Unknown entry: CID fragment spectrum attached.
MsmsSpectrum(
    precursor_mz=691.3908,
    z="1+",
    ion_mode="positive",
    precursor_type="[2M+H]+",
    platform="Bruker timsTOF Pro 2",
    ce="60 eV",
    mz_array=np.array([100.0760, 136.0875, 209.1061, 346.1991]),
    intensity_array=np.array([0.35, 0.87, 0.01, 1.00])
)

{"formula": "C16H23N7O2", "groups": "amide; tertiary amine; morpholine; pyrazole", "name": "2-(morpholin-4-yl)-N-[1-({5H,6H,7H,8H-[1,2,4]triazolo[4,3-a]pyridin-3-yl}methyl)-1H-pyrazol-4-yl]acetamide", "smiles": "O=C(CN1CCOCC1)Nc1cnn(Cc2nnc3n2CCCC3)c1"}
